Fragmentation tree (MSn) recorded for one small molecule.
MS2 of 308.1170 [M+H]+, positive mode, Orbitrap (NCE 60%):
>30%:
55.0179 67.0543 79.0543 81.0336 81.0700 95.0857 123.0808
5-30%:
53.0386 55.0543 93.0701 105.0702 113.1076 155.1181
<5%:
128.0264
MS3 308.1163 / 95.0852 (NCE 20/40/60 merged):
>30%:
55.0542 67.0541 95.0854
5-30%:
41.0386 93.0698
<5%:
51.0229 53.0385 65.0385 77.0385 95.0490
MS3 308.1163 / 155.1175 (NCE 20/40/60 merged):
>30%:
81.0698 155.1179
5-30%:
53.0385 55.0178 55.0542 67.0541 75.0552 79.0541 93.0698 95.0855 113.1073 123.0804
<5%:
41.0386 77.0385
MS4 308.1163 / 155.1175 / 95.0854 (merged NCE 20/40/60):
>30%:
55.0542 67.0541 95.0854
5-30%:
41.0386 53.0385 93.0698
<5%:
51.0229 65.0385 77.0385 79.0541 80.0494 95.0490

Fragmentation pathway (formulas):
C15H19ClN3O2+, minus C8H8ClN3O2 gives C7H11+
C15H19ClN3O2+, minus C7H4ClNO gives C8H15N2O+, minus CH4N2O gives C7H11+
1. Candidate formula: C15H18ClN3O2
2. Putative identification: 2-(bicyclo[4.1.0]hept-7-ylcarbonyl)-N-(4-chlorophenyl)hydrazinecarboxamide
3. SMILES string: O=C(NNC(=O)C1C2CCCCC21)Nc1ccc(Cl)cc1
